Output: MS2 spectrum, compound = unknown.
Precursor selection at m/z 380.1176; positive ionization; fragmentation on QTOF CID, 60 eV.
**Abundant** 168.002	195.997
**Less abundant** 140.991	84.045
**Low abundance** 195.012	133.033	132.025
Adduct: [M+H]+
Formula: C18H19ClFN3O3
Smiles: Cc1onc(-c2c(F)cccc2Cl)c1C(=O)NC1CCN(C(C)C)C1=O
